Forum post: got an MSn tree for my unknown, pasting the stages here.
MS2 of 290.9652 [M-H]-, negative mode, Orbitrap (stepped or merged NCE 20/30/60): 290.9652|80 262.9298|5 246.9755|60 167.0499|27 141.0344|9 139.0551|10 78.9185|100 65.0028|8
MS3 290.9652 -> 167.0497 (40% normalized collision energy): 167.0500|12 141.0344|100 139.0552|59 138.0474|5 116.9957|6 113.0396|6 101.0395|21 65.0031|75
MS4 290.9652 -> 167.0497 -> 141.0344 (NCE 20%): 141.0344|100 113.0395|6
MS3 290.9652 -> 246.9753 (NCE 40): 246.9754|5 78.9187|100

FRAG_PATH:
C13H8BrO3- -(CHBrO2)-> C12H7O- -(C2H2)-> C10H5O-
C13H8BrO3- -(CO2)-> C12H8BrO-
Q: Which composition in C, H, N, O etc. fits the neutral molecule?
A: C13H9BrO3
Q: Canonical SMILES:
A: O=C(O)c1cc(-c2ccccc2)cc(Br)c1O
Q: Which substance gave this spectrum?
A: 3-Bromo-5-phenylsalicylic acid
